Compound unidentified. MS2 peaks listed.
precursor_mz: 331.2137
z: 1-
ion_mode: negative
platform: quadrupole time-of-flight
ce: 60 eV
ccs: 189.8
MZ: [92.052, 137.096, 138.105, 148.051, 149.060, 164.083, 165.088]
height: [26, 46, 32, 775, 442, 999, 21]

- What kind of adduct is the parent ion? [M-H]-
- Which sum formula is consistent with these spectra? C18H28N4O2
- Structure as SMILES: c1occc1CN(C)C(=O)Nc1cc(C(C)(C)C)nn1C(C)(C)C
